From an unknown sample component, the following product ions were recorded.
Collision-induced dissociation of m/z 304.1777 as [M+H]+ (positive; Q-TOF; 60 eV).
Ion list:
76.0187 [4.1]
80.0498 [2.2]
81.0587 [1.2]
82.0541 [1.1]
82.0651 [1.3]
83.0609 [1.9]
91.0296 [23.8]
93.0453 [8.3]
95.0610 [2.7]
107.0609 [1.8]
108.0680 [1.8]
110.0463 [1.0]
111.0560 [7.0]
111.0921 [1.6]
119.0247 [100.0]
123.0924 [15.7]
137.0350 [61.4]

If [M+H]+ is correct, the neutral compound is 304.1777 - 1.0073 = 303.1704 Da.
Exam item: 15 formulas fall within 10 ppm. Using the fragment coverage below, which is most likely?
C12H22FN5O3 -0.8 ppm, 62%
C15H21N5O2 +3.0 ppm, 100%
C10H22ClN9 +5.8 ppm, 85%
m/z 111.0560: C5H7N2O+ (C15H21N5O2); unassigned (C10H22ClN9).
Selected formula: C15H21N5O2 (error +3.0 ppm, RDBE 8).
Identify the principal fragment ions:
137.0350 C6H5N2O2+, loss of C9H17N3
123.0924 C7H11N2+, loss of C8H11N3O2
119.0247 C6H3N2O+, loss of C9H19N3O
93.0453 C5H5N2+, loss of C10H17N3O2
91.0296 C5H3N2+, loss of C10H19N3O2
Answer: C15H21N5O2, CCOc1ccc(NC(=O)NCc2cn(C)nc2CC)cn1
